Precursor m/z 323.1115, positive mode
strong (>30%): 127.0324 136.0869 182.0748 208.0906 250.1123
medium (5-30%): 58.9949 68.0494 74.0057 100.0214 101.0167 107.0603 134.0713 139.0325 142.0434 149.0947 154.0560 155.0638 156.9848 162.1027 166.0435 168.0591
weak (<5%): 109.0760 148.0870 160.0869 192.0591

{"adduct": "[M+H]+", "formula": "C13H18N6S2", "rdbe": "8", "smiles": "CSc1nc(C)cc(N2CCN(c3nc(C)ns3)CC2)n1", "instrument": "Orbitrap ID-X", "collision_energy": "60% (normalized)"}
